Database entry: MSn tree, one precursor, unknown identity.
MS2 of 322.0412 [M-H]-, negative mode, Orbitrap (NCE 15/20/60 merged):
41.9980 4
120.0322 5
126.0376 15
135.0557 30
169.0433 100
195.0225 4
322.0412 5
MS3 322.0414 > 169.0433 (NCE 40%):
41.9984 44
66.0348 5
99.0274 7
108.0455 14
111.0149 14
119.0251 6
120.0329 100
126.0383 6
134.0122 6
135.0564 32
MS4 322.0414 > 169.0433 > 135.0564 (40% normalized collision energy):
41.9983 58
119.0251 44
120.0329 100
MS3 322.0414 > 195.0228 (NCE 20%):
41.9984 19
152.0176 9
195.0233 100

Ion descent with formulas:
C14H13ClN3O2S- -(C6H6ClN)-> C8H7N2O2S-
{"formula": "C14H14ClN3O2S", "smiles": "Cc1sc(NC(=O)Nc2ccc(Cl)cc2)c(C(N)=O)c1C"}
